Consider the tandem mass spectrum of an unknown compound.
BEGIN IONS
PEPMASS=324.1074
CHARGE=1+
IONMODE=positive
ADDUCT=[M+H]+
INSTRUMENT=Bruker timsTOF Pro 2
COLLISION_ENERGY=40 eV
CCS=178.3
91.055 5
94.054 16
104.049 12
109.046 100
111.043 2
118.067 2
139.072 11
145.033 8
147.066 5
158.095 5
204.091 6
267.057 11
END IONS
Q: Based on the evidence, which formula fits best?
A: C16H18FNO3S
Q: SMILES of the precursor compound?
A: O=S(=O)(Cc1cccc(F)c1)NCC(O)Cc1ccccc1
Q: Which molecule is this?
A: 1-(3-fluorophenyl)-N-(2-hydroxy-3-phenylpropyl)methanesulfonamide
